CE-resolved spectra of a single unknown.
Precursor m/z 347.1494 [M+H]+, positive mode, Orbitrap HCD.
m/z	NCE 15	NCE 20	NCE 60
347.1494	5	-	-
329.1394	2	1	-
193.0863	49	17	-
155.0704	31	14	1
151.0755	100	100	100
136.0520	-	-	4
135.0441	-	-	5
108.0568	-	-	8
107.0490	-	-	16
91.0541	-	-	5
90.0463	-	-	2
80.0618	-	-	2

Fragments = 193.0863 C11H13O3+; 155.0704 C8H11O3+; 151.0755 C9H11O2+; 107.0490 C7H7O+
Formula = C19H22O6
Smiles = COc1cc(O)c(C(=O)CCc2ccc(OC)c(OC)c2)c(OC)c1
Name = 3-(3,4-dimethoxyphenyl)-1-(2-hydroxy-4,6-dimethoxyphenyl)propan-1-one
